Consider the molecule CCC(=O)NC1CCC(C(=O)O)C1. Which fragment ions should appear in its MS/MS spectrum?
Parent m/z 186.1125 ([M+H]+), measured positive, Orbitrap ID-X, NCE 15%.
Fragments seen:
5 to 30%	130.086; 168.102; 186.113
over 30%	112.076
